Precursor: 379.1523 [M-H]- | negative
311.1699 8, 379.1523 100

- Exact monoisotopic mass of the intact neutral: 380.1597
- Which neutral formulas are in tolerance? C19H20N6O3 (-0.3 ppm), C9H26F2N8O2S2 (+2.0 ppm), C14H29ClF3N2O2P (-3.0 ppm); 50 CHNOPSFCl formulas within 5 ppm
- Based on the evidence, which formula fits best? C19H20N6O3
- Instrument: Orbitrap ID-X
- Energy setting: NCE 20
